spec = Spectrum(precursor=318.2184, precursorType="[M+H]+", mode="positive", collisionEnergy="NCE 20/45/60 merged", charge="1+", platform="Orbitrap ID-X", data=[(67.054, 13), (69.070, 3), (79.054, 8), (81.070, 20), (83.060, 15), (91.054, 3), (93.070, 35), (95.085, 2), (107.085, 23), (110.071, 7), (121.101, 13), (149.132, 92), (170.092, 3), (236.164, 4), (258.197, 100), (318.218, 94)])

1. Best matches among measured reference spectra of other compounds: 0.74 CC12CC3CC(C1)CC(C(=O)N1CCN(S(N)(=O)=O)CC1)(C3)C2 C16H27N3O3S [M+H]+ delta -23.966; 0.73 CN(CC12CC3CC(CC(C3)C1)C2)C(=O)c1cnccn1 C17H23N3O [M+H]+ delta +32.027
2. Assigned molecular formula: C18H27N3O2
3. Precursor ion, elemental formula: C18H28N3O2+
4. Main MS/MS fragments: 258.197 C16H24N3+, 149.132 C11H17+, 121.101 C9H13+, 107.085 C8H11+, 93.070 C7H9+, 83.060 C4H7N2+, 81.070 C6H9+, 79.054 C6H7+
5. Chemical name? M2 ion channel blocker
6. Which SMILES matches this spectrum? COC(=O)C(CC1C=NC=N1)NCC12CC3CC(CC(C3)C1)C2
